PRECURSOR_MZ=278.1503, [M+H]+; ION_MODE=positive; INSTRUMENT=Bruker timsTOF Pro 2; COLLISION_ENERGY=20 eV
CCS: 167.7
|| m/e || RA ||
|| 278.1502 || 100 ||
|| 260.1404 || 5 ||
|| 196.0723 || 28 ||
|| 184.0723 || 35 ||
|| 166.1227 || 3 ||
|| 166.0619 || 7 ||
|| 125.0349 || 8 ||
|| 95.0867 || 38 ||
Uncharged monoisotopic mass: 277.1426. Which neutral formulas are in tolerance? C14H19N3O3 (+1.4 ppm), C13H24ClNO3 (-5.2 ppm), C12H16FN7 (-7.6 ppm), C14H19F4N (-8.4 ppm); 11 CHNOPSFCl formulas within 10 ppm. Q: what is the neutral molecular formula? C14H19N3O3. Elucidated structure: CN(CC1CC=CCC1)C(=O)Cn1cc(C(=O)O)cn1.
